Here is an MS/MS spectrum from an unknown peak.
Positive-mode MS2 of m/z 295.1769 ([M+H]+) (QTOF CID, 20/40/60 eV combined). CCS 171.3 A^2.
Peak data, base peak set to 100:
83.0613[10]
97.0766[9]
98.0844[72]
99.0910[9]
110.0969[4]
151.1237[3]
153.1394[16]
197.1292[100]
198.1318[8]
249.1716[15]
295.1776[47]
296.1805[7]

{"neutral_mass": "294.1692", "precursor_ion": "C14H23N4O3+", "fragments": "197.1292 C10H17N2O2+; 153.1394 C9H17N2+; 98.0844 C5H10N2+", "formula": "C14H22N4O3", "rdbe": "6", "groups": "carboxylic acid; tertiary amine; piperazine", "smiles": "CCc1nc(CN2CCN(C(C(=O)O)C3CC3)CC2)no1"}
